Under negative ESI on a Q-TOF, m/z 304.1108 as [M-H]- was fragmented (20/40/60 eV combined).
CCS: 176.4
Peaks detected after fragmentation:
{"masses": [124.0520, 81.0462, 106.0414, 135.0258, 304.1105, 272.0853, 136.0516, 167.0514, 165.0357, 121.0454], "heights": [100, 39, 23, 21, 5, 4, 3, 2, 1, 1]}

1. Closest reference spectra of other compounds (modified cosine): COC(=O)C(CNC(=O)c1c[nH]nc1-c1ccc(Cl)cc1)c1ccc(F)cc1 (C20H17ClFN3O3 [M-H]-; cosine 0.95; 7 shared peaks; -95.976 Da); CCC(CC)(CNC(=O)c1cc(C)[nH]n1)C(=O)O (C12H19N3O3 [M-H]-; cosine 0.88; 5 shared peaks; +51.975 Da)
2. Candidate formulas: C15H16FN3O3 (+1.7 ppm), C11H20F4NO2P (+4.3 ppm), C14H21ClFNO3 (-4.3 ppm), C13H16ClN7 (+8.2 ppm); 41 CHNOPSFCl formulas within 10 ppm
3. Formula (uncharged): C15H16FN3O3
4. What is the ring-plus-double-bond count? 9
5. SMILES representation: COC(=O)C(CNC(=O)c1cn[nH]c1C)c1ccc(F)cc1
